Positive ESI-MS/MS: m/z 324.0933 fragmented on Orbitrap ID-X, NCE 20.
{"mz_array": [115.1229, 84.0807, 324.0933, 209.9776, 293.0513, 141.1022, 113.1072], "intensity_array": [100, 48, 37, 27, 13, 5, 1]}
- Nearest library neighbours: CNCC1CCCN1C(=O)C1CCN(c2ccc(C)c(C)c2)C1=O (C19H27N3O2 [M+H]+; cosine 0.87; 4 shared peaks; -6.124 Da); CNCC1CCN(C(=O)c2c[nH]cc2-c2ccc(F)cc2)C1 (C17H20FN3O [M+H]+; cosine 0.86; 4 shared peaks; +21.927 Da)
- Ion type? [M+H]+
- Monoisotopic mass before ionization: 323.0859
- Formulas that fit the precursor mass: C15H18ClN3OS (+0.3 ppm), C8H17F3N3O5P (+0.7 ppm), C11H19FN3O3PS (-2.6 ppm), C11H16F2N3O4P (+4.3 ppm), C12H16ClF6N (-4.7 ppm); 32 CHNOPSFCl formulas within 5 ppm
- Which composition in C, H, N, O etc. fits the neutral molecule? C15H18ClN3OS
- What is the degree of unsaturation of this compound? 8
- Enter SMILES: CNC1CCCN(C(=O)c2c[nH]cc2-c2ccc(Cl)s2)C1
